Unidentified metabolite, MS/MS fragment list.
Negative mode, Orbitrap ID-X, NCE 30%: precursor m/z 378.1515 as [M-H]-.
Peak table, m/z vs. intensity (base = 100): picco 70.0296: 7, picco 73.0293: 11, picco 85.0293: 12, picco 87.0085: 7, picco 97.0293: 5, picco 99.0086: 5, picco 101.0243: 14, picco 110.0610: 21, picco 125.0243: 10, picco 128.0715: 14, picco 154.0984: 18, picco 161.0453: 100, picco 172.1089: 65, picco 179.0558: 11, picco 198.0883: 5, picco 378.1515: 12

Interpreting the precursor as [M-H]- gives M = 378.1515 + 1.0073, i.e. 379.1588 Da.
formula_candidates=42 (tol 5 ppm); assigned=C14H25N3O9; error=-0.8 ppm; rdbe=4
Annotated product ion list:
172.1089 C7H14N3O2-, loss of C7H10O7
161.0453 C6H9O5-, loss of C8H15N3O4
154.0984 C7H12N3O-, loss of C7H12O8
128.0715 C6H10NO2-, loss of C8H14N2O7
110.0610 C6H8NO-, loss of C8H16N2O8
101.0243 C4H5O3-, loss of C10H19N3O6
85.0293 C4H5O2-, loss of C10H19N3O7
Fragment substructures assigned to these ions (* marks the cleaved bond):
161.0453 *C1C(O)C(O)C(O)C(O)C1O
154.0984 *C(N)=NC1CC(N)C(*)OC1C
128.0715 *OC1OC(C)C(*)CC1N
110.0610 *C1CC(N)C(*)OC1C
Chemical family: Organic oxygen compounds > Organooxygen compounds > Carbohydrates and carbohydrate conjugates
Spectrum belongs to Kasuminl (C14H25N3O9); structure given as CC1OC(OC2C(O)C(O)C(O)C(O)C2O)C(N)CC1N=C(N)C(=O)O.
